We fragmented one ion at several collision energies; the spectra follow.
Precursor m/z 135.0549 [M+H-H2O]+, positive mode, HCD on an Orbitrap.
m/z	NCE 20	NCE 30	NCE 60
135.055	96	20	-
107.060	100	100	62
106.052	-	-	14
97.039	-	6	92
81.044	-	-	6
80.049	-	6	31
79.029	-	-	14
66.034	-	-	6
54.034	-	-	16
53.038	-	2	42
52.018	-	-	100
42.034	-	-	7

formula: C7H8N2O2
name: 3-(Pyrazin-2-yl)propanoic acid
smiles: c1(CCC(=O)O)cnccn1
